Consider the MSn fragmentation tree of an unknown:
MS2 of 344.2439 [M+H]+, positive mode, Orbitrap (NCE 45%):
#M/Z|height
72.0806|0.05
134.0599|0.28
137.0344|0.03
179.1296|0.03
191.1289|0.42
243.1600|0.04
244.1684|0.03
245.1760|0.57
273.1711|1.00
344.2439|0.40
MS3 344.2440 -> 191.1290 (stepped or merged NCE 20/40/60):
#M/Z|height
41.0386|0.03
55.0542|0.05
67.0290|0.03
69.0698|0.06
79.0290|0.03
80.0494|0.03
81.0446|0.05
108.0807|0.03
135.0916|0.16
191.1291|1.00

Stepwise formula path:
C19H30N5O+ -(C9H15NO)-> C10H15N4+
FORMULA	C19H29N5O
SMILES	O=C(C1CCN(c2cc(N3CCCCC3)ncn2)CC1)N1CCCC1
